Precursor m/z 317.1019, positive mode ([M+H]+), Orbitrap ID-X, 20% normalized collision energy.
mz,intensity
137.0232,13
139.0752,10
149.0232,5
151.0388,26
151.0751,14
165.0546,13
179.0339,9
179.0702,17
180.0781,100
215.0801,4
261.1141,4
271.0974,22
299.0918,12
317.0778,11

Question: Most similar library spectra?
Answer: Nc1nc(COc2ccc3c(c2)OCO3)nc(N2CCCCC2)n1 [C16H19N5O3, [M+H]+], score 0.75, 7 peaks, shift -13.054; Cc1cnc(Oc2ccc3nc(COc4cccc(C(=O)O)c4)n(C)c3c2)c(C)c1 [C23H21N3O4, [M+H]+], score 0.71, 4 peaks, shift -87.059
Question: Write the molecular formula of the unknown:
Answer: C17H16O6
Question: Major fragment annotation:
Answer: 271.0974 C16H15O4+, 180.0781 C10H12O3+, 151.0388 C8H7O3+
Question: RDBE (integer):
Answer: 10
Question: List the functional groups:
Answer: ketone, methoxy, benzene ring
Question: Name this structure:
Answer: 2-(1,3-benzodioxol-5-yloxy)-1-(3,4-dimethoxyphenyl)ethanone
Question: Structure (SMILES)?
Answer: COc1ccc(C(=O)COc2ccc3c(c2)OCO3)cc1OC
